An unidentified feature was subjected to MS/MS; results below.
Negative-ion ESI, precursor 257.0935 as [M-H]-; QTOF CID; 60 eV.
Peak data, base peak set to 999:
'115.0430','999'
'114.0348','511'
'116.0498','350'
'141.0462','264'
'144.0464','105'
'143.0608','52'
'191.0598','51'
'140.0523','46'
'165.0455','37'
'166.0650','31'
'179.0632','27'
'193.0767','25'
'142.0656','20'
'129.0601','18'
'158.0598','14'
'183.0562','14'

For [M-H]- the neutral molecule weighs 257.0935 + 1.0073 = 258.1008.
Neutral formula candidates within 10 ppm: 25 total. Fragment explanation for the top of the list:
C14H14N2O3 +1.3 ppm, 99%
C12H16F2N2S +2.1 ppm, 68%
C8H15N6O2P +5.3 ppm, 86%
C7H11FN8O2 +7.3 ppm, 84%
C12H11FN6 -8.3 ppm, 80%
Best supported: C14H14N2O3, mass error +1.3 ppm, RDBE 9.
Subformula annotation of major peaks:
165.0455 C11H5N2-, loss of C3H8O3
144.0464 C9H6NO-, loss of C5H7NO2
141.0462 C9H5N2-, loss of C5H8O3
115.0430 C8H5N-, loss of C6H8NO3
114.0348 C8H4N-, loss of C6H9NO3
Interpreted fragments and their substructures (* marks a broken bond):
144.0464 *C(=O)c1cccc2[nH]ccc12
115.0430 *c1cccc2[nH]ccc12
114.0348 *c1cccc2[nH]ccc12
Identified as C=CCN(CC(=O)O)C(=O)c1cccc2[nH]ccc12 (molecular formula C14H14N2O3).
